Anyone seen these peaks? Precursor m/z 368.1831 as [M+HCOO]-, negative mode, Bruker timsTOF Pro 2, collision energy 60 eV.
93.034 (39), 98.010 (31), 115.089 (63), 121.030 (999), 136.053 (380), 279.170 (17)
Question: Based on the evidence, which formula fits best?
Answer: C16H25N3O4
Question: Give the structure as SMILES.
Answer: COc1ccc(CCNC(=O)C(NC(N)=O)C(C)C)cc1OC
